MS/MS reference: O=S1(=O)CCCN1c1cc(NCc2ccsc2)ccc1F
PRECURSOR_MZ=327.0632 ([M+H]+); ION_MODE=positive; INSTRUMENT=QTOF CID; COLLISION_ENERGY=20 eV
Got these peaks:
+++ (30-100%) at m/z 97.011.
++ (5-30%) at m/z 99.007	243.060 [C10H12FN2O2S+].
+ (0-5%) at m/z 151.068 [C8H8FN2+]	235.070 [C12H12FN2S+]	327.063 [C14H16FN2O2S2+].
